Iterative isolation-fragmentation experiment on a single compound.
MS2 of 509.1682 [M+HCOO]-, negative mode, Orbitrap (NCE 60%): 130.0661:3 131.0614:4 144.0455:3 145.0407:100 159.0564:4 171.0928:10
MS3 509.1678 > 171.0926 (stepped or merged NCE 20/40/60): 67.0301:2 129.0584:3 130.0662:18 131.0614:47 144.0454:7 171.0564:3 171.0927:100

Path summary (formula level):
C25H25N4O8- -(C14H14N2O8)-> C11H11N2-
Formula	C24H24N4O6
Smiles	COC(=O)C(CC1(O)c2ccccc2N2C(=O)C(C)(C)N(O)C21)n1cnc2ccccc2c1=O
Name	Tryptoquivaline R
